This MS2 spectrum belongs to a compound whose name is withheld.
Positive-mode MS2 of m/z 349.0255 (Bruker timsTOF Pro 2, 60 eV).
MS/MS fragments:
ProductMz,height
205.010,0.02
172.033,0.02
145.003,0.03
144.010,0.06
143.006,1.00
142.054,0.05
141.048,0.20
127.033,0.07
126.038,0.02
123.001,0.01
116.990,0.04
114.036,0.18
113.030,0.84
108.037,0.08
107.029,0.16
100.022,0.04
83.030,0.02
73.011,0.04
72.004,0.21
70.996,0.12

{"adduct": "[M+H]+", "neutral_mass": "348.0169", "formula": "C13H14ClFN2O2S2", "rdbe": "7", "groups": "sulfonamide, benzene ring, thiazole, aryl fluoride, aryl chloride", "smiles": "Cc1nc(C)c(S(=O)(=O)N(C)Cc2ccc(F)cc2Cl)s1"}
